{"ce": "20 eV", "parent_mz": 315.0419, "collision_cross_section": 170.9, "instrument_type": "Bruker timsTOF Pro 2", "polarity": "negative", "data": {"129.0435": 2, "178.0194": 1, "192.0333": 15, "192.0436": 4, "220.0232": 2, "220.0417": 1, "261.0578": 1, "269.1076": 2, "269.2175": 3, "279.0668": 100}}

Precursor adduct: [M+Cl]-. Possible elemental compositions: C12H13ClN4O2 (-0.7 ppm), C12H21ClOS2 (+0.9 ppm), C10H17O7P (+4.7 ppm), C15H11F3O2 (+4.9 ppm); 45 CHNOPSFCl formulas within 10 ppm. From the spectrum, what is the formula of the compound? C12H13ClN4O2. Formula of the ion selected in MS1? C12H13Cl2N4O2-. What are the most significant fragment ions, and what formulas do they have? 279.0668 C12H12ClN4O2-; 192.0333 C9H7ClN3-. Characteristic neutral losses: ClH (hydrogen chloride) to 279.0668. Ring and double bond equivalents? 8. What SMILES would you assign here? CNC(=O)C(O)CNc1ccc2cc(Cl)cnc2n1. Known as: 3-[(6-chloro-1,8-naphthyridin-2-yl)amino]-2-hydroxy-N-methylpropanamide.
